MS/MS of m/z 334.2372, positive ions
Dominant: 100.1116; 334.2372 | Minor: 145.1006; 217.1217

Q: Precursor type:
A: [M+H]+
Q: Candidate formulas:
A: C15H32ClN5O (+1.2 ppm), C20H31NO3 (-1.4 ppm), C14H32N5O2P (+1.7 ppm), C13H28FN7O2 (+3.2 ppm), C13H31N7OS (-3.5 ppm); 7 CHNOPSFCl formulas within 5 ppm
Q: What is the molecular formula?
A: C20H31NO3
Q: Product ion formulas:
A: 145.1006 C11H13+; 100.1116 C6H14N+
Q: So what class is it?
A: Benzenoids / Benzene and substituted derivatives
Q: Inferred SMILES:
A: CCN(CC)CCOCCOC(=O)C1(c2ccccc2)CCCC1
Q: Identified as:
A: carbetapentane
Q: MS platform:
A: Orbitrap ID-X
Q: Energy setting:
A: 20% (normalized)
